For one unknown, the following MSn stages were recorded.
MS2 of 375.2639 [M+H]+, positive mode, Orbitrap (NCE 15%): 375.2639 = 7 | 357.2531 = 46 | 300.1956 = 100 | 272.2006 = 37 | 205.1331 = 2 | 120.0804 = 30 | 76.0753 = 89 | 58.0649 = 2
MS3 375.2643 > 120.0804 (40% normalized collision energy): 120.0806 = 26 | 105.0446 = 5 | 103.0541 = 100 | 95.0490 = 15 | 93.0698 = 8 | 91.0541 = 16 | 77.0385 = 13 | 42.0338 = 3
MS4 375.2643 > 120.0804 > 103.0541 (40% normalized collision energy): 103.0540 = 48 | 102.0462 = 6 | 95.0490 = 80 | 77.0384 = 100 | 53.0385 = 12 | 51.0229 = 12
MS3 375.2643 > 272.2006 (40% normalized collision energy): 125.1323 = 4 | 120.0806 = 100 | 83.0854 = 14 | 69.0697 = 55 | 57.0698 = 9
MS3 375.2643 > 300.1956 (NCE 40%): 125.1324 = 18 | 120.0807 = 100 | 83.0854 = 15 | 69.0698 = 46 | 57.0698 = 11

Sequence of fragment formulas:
C22H35N2O3+ -(C14H25NO3)-> C8H10N+ -(H3N)-> C8H7+
C22H35N2O3+ -(C4H9NO2)-> C18H26NO+
C22H35N2O3+ -(C3H9NO)-> C19H26NO2+
formula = C22H34N2O3
smiles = CC(CO)NC(=O)C(Cc1ccccc1)NC(=O)C1CCC(C(C)C)CC1
